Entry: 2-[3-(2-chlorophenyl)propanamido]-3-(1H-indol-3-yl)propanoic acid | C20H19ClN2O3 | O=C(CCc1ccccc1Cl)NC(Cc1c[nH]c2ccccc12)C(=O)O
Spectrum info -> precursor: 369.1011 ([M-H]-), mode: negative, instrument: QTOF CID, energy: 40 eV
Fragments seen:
peaks <- data.frame(mz = c(74.025, 116.051, 125.015, 142.066, 159.093, 186.058, 203.082, 222.032),
  y = c(43, 100, 7, 22, 27, 3, 78, 2))
